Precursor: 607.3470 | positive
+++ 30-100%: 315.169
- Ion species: [2M+Na]+
- Formula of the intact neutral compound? C16H24N2O3
- Fragment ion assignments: 315.169 C16H24N2NaO3+
- Instrument: Bruker timsTOF Pro 2
- Collision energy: stepped 20/40/60 eV
- CCS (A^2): 238.4
